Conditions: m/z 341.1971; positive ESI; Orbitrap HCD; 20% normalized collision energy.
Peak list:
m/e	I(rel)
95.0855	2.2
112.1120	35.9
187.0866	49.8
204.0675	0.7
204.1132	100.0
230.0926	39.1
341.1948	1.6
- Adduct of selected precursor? [M+H]+
- Give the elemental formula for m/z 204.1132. C11H14N3O+
- Which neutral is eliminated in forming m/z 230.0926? C7H13N
- Give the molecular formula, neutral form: C19H24N4O2
- Total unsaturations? 10
- Assigned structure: CC(Cn1ncc2ccccc2c1=O)NC(=O)NC1CC2CCC1C2
